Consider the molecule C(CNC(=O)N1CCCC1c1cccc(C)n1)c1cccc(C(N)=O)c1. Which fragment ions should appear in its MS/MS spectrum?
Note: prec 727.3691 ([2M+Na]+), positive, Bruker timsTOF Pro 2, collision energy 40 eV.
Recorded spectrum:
m/z 375.1799 | 1.000; 213.0638 | 0.205; 185.1063 | 0.037; 185.1020 | 0.021.
Collision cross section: 259.7
